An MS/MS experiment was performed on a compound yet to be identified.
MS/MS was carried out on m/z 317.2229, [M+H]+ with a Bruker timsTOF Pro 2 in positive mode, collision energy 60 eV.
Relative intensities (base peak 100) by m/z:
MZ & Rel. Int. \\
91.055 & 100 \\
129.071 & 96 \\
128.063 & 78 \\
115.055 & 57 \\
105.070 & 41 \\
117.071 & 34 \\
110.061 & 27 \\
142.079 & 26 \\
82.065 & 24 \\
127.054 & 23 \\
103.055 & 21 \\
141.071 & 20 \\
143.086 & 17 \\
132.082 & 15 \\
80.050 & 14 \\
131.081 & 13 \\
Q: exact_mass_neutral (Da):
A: 316.2151
Q: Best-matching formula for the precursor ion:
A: C19H29N2O2+
Q: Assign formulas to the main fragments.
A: 129.071 C10H9+; 128.063 C10H8+; 91.055 C7H7+
Q: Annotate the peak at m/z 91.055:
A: C7H7+
Q: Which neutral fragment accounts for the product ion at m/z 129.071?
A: C9H20N2O2
Q: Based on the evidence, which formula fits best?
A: C19H28N2O2
Q: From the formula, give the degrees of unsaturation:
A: 7
Q: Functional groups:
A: amide, primary amine, benzene ring, piperidine
Q: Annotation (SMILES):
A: CCOC(C(=O)N1CCC(CN)(c2ccccc2)CC1)C1CC1
Q: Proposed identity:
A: 1-[4-(aminomethyl)-4-phenylpiperidin-1-yl]-2-cyclopropyl-2-ethoxyethan-1-one
